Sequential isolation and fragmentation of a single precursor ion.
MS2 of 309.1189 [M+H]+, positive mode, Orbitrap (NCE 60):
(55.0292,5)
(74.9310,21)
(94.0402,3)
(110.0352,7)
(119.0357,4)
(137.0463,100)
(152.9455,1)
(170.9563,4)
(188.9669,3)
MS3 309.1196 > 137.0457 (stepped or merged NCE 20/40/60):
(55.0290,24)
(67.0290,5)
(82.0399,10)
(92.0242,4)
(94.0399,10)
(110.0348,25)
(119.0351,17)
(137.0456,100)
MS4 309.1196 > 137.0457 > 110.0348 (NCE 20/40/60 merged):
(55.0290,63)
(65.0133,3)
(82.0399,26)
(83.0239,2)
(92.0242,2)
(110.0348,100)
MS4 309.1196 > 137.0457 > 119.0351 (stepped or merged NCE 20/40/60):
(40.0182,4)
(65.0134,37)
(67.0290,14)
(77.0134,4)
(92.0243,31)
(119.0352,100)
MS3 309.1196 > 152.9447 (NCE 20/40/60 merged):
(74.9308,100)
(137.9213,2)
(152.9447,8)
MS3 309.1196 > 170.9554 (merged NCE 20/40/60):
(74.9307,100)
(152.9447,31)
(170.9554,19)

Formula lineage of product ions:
C13H17N4O5+ -(C8H12O4)-> C5H5N4O+ -(CHN)-> C4H4N3O+
C13H17N4O5+ -(C8H12O4)-> C5H5N4O+ -(H2O)-> C5H3N4+
Q: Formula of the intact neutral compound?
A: C13H16N4O5
Q: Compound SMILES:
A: CC1(C)OC2C(CO)OC(n3cnc4c(=O)nc[nH]c43)C2O1
Q: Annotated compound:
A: 2',3'-O-Isopropylideneinosine
